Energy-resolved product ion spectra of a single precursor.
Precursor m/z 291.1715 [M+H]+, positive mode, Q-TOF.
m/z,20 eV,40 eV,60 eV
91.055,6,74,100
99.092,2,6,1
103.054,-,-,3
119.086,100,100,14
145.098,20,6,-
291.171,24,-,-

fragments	145.098 C6H13N2O2+, 119.086 C9H11+
formula	C16H22N2O3
smiles	CC(C)(C(=O)N1CCN(CC(=O)O)CC1)c1ccccc1
